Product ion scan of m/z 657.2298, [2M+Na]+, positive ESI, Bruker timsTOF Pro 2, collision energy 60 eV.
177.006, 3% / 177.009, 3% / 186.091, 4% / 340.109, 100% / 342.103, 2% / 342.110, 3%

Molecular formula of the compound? C16H19N3O2S. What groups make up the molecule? phenol, urea, benzene ring, thiazole. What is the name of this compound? 1-cyclopropyl-1-[(3-hydroxyphenyl)methyl]-3-[(4-methyl-1,3-thiazol-2-yl)methyl]urea. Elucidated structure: c1ccc(O)cc1CN(C(=O)NCc1nc(C)cs1)C1CC1.
